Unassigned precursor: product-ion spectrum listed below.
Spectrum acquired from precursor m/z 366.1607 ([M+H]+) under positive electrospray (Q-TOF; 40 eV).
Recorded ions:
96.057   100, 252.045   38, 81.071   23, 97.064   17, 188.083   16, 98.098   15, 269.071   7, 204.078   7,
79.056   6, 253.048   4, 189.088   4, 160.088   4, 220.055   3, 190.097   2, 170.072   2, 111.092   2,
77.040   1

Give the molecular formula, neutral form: C16H23N5O3S
What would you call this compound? N-[2-(aminomethyl)cyclopentyl]-4-[(1-methyl-1H-1,2,4-triazol-5-yl)methoxy]benzene-1-sulfonamide
Annotated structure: Cn1ncnc1COc1ccc(S(=O)(=O)NC2CCCC2CN)cc1
